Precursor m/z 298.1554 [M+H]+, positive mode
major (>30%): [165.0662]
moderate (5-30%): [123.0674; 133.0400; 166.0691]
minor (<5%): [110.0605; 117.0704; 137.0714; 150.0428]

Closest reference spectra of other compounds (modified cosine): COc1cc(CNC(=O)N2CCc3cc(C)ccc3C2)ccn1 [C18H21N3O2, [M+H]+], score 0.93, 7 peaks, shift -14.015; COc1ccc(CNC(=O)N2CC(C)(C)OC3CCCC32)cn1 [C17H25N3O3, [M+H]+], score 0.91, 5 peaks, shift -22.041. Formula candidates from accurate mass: C17H19N3O2 (+1.3 ppm), C12H22F3N3S (-1.8 ppm), C9H23N5O4S (+3.5 ppm), C10H24N3O5P (+9.3 ppm), C15H18F3N3 (+9.6 ppm); 22 CHNOPSFCl formulas within 10 ppm. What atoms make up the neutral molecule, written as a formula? C17H19N3O2. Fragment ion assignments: 165.0662 C8H9N2O2+; 150.0428 C7H6N2O2+; 137.0714 C7H9N2O+; 133.0400 C7H5N2O+; 123.0674 C7H9NO+; 117.0704 C9H9+. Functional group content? methoxy; urea; benzene ring; pyridine. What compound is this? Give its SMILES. COc1cc(CNC(=O)NC2Cc3ccccc3C2)ccn1. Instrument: Bruker timsTOF Pro 2. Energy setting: 40 eV. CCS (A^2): 178.7.
